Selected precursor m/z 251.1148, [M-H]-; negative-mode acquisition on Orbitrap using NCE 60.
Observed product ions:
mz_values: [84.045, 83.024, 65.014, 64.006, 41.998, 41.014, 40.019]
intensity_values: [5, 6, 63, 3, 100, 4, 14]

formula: C11H16N4O3
smiles: O=C1CC(C(=O)NCCCN2CCCC2=O)=NN1
